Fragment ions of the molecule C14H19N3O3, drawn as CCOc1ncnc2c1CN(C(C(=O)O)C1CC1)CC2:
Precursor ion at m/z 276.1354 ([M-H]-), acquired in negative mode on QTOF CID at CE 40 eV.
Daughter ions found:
90.036 (18.5) (C6H4N-), 114.056 (21.0) (C5H8NO2-), 121.041 (61.6) (C6H5N2O-), 123.056 (48.9) (C6H7N2O-), 133.042 (100.0) (C7H5N2O-), 135.056 (16.2) (C7H7N2O-), 146.035 (5.8) (C7H4N3O-), 148.051 (41.1) (C7H6N3O-), 148.063 (11.9), 186.101 (6.6), 186.106 (14.8) (C11H12N3-)
